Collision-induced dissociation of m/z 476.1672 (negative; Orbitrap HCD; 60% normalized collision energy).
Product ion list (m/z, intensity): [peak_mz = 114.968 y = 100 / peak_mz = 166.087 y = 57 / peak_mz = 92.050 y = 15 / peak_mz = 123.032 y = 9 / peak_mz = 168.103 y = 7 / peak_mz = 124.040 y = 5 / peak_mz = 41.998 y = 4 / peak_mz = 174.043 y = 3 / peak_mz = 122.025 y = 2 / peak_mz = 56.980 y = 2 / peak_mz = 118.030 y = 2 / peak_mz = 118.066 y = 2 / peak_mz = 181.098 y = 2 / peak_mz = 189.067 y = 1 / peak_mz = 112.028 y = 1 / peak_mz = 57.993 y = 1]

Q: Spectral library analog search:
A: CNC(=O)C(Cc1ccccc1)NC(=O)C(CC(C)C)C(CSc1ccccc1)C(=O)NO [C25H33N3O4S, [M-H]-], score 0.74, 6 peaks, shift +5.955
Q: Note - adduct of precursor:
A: [M-H]-
Q: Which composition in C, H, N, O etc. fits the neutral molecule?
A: C23H31N3O4S2
Q: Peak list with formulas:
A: 166.087 C9H12NO2-; 114.968 C4H3S2-; 92.050 C6H6N-
Q: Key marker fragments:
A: 41.998 = cyanate
Q: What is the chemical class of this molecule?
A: Carboxylic acids and derivatives / Amino acids, peptides, and analogues
Q: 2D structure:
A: CNC(=O)C(Cc1ccccc1)NC(=O)C(CC(C)C)C(CSc1cccs1)C(=O)NO
Q: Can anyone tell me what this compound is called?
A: batimastat
